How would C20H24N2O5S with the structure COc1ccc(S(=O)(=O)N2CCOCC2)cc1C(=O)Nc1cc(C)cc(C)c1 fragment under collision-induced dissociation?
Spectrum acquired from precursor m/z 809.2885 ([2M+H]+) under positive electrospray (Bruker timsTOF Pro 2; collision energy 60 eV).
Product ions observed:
DOMINANT | 405.148 [C20H25N2O5S+] 284.059 [C12H14NO5S+] 254.118 [C16H16NO2+]
INTERMEDIATE | 239.094 214.086 199.006 [C8H7O4S+] 86.060 [C4H8NO+]
MINOR | 320.095 [C16H18NO4S+] 224.072
Collision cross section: 284.2
